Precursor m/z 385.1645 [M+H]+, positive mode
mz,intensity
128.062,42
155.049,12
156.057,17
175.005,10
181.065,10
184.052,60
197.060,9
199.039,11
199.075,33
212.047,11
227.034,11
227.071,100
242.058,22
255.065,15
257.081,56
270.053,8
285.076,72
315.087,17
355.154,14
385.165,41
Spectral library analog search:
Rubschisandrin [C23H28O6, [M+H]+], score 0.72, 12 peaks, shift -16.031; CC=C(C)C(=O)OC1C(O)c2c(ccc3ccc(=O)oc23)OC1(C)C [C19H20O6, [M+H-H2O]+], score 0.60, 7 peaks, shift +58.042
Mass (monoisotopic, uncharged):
384.1573
Possible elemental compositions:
C22H24O6 (-0.2 ppm), C10H24F4N6O3S (+1.4 ppm), C23H28OS2 (-2.4 ppm), C15H26F6O2S (+3.8 ppm), C15H22ClFN8O (-4.4 ppm); 48 CHNOPSFCl formulas within 5 ppm
Write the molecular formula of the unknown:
C22H24O6
What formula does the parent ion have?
C22H25O6+
What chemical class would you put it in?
Phenylpropanoids and polyketides > Tannins > Hydrolyzable tannins
Biosynthetic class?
Shikimates and Phenylpropanoids; Lignans; Dibenzocyclooctadienes lignans
Give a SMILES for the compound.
COc1c2c(cc3c1-c1c(cc4c(c1OC)OCO4)CC(C)C(C)C3)OCO2
Name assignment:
Schizandrin C
Which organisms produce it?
Schisandra chinensis, Schisandra sphenanthera, Kadsura interior, among others
Instrument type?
Orbitrap ID-X, MSn scans merged into one pseudo-MS2
CE:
stepped or merged NCE 20/30/40/60
